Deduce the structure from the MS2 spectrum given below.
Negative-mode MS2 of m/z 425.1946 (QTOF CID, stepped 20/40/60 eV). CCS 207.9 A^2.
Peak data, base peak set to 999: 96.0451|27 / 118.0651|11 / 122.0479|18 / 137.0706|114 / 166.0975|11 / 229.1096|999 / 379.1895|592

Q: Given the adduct [M+HCOO]-, what is the neutral mass? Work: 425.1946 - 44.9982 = 380.1964 Da.
Taking C20H24N6O2 from the 64 candidates at 10 ppm (+0.8 ppm error, RDBE 12).
Interpretation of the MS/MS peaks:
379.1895 C20H23N6O2-, loss of formic acid from the adduct (CH2O2)
229.1096 C12H13N4O-, loss of C9H12N2O3
137.0706 C7H9N2O-, loss of C14H16N4O3
The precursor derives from 3-(3-methyl-1,2,4-oxadiazol-5-yl)-N-({2-[(1H-pyrazol-1-yl)methyl]phenyl}methyl)piperidine-1-carboxamide (C20H24N6O2), SMILES Cc1noc(C2CCCN(C(=O)NCc3ccccc3Cn3cccn3)C2)n1.
